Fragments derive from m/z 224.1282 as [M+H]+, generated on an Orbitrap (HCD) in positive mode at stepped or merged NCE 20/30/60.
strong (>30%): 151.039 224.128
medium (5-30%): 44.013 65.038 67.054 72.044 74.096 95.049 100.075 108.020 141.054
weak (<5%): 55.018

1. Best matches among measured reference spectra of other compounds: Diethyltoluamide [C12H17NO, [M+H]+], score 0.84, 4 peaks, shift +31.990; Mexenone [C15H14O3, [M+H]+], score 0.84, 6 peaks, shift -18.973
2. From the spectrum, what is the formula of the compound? C12H17NO3
3. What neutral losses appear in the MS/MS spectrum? C4H11N (diethylamine) to 151.039
4. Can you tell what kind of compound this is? Benzenoids > Phenols > Methoxyphenols
5. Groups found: amide; phenol; methoxy; benzene ring
6. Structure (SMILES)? CCN(CC)C(=O)c1ccc(O)c(OC)c1
7. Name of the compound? Ethamivan
